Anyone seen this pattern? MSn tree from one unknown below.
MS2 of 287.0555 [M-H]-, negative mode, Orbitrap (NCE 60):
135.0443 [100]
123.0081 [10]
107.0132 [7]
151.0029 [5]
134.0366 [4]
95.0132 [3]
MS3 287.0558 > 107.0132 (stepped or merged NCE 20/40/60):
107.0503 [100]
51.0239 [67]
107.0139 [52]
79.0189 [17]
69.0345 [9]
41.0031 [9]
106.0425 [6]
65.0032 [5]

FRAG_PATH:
C15H11O6- -(C9H8O4)-> C6H3O2-
FORMULA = C15H12O6
CLASS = Linear 1,3-diarylpropanoids / Chalcones and dihydrochalcones
NP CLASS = Shikimates and Phenylpropanoids / Flavonoids / Chalcones
SMILES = c1(C(=O)C=Cc2ccc(O)c(O)c2)ccc(O)c(O)c1O
NAME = Okanin
REPORTED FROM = Cacia confusa, Acacia confusa and 12 more
